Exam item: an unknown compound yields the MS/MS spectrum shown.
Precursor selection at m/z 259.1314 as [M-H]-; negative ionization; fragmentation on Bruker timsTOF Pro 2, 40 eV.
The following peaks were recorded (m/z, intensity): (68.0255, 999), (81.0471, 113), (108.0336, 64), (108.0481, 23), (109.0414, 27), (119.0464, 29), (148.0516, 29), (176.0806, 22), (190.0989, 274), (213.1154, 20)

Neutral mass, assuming [M-H]-: 259.1314 + 1.0073 = 260.1387 Da.
10 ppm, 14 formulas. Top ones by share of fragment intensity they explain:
C12H16N6O +0.5 ppm, 97%
C14H19F3O -0.5 ppm, 83%
C9H17FN6O2 -3.9 ppm, 97%
C16H20O3 -9.9 ppm, 81%
Tied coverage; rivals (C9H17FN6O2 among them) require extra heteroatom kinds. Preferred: C12H16N6O, +0.5 ppm, RDBE 8.
Candidate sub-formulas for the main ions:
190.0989 C10H12N3O-, loss of C2H3N3
81.0471 C4H5N2-, loss of C8H10N4O
68.0255 C2H2N3-, loss of C10H13N3O
Hit: 1-{[(2S)-1-(5-methyl-1H-pyrazole-4-carbonyl)pyrrolidin-2-yl]methyl}-1H-1,2,3-triazole, C12H16N6O, C1CC(Cn2ccnn2)N(C(=O)c2cn[nH]c2C)C1
